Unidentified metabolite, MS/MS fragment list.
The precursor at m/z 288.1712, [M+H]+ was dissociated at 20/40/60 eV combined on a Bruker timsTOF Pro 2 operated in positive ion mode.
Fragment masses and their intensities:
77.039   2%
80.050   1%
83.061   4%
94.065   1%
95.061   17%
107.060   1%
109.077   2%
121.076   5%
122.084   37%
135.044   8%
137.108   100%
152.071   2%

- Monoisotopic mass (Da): 287.1634
- Precursor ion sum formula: C16H22N3O2+
- Peak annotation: 137.108 C8H13N2+, 135.044 C8H7O2+, 122.084 C7H10N2+, 121.076 C7H9N2+, 95.061 C5H7N2+
- Interpret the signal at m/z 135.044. C8H7O2+
- what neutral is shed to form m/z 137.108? C8H9NO2
- Provide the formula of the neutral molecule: C16H21N3O2
- RDBE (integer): 8
- Which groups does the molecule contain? secondary amine, benzene ring, pyrazole
- Report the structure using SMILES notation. CC(C)(C)c1n[nH]cc1CNCc1cccc2c1OCO2
